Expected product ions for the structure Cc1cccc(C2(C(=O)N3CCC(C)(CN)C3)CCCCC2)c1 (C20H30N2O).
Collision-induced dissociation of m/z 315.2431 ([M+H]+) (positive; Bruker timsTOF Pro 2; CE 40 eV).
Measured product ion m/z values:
79.0548;2(C6H7+)  81.0704;6(C6H9+)  105.0702;100(C8H9+)  131.0864;2(C10H11+)  173.1333;11(C13H17+)
